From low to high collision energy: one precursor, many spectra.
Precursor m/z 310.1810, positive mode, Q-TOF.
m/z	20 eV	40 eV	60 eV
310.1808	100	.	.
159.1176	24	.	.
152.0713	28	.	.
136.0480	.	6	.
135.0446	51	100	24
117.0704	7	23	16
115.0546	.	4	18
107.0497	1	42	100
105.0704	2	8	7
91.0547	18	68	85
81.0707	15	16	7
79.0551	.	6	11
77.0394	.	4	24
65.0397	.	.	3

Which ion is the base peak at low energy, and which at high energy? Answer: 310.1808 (C20H24NO2+) and 107.0497 (C7H7O+), respectively.
adduct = [M+H]+
fragments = 159.1176 C12H15+, 152.0713 C8H10NO2+, 135.0446 C8H7O2+, 117.0704 C9H9+, 115.0546 C9H7+, 107.0497 C7H7O+, 91.0547 C7H7+, 81.0707 C6H9+
formula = C20H23NO2
smiles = CC1(c2ccccc2)CCC(NCc2ccc(C(=O)O)cc2)C1
